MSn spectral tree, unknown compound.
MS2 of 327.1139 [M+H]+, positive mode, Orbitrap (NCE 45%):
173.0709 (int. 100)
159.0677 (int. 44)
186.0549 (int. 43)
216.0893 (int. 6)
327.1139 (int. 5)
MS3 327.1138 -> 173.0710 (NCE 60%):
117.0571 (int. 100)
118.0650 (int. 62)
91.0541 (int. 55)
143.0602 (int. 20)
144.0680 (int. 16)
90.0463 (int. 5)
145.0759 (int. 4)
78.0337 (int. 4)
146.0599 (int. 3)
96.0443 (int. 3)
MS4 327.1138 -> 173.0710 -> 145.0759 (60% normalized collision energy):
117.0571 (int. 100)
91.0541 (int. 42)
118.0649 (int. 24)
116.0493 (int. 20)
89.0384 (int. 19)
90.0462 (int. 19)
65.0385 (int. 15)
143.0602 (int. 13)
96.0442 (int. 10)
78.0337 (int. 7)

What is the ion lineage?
C18H16FN2O3+ -(C8H7FO2)-> C10H9N2O+ -(CO)-> C9H9N2+
Q: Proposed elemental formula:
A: C18H15FN2O3
Q: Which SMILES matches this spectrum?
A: O=C(COc1ccc(F)cc1)NCc1ccnc(-c2ccco2)c1
